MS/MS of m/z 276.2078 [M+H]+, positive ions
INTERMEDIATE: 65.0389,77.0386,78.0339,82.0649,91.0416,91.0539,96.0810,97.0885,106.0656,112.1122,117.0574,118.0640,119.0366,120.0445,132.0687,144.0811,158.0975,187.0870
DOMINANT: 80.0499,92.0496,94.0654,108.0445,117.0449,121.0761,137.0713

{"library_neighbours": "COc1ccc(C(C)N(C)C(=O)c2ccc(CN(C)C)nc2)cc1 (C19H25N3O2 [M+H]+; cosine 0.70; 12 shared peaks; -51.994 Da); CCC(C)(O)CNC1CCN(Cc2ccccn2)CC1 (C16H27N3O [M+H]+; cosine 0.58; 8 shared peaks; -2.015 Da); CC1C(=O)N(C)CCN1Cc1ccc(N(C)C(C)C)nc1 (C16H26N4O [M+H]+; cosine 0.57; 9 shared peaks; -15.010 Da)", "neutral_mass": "275.1998", "candidate_formulas": "C16H25N3O (+2.8 ppm), C15H30ClNO (-3.9 ppm), C13H29N3OS (-9.5 ppm); 6 CHNOPSFCl formulas within 10 ppm", "formula": "C16H25N3O", "precursor_ion": "C16H26N3O+", "groups": "amide, tertiary amine, pyridine", "smiles": "CC(N(C)C(=O)c1ccc(CN(C)C)nc1)C1(C)CC1", "instrument": "Bruker timsTOF Pro 2", "collision_energy": "60 eV", "ccs": "176.2"}
